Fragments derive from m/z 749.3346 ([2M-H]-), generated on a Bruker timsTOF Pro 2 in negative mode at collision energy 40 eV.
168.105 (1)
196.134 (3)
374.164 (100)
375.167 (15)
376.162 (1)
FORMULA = C20H26ClN3O2
PRECURSOR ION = C40H51Cl2N6O4-
FRAGMENTS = 374.164 C20H25ClN3O2-, 196.134 C11H18NO2-
SMILES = n1[nH]cc(CN(CC)CC2CCC(C(=O)O)CC2)c1-c1cccc(Cl)c1
NAME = (1r,4r)-4-[({[3-(3-chlorophenyl)-1H-pyrazol-4-yl]methyl}(ethyl)amino)methyl]cyclohexane-1-carboxylic acid
